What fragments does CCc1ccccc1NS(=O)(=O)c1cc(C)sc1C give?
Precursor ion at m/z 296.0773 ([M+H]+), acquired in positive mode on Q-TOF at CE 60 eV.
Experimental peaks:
low abundance, below 5%: 121.0880 [C8H11N+] 116.0506 93.0570 [C6H7N+] 91.0552 [C7H7+] | less abundant, 5-30%: 120.0810 [C8H10N+] 77.0383 [C6H5+] | abundant, above 30% of base peak: 106.0654 [C7H8N+]
Collision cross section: 165.4
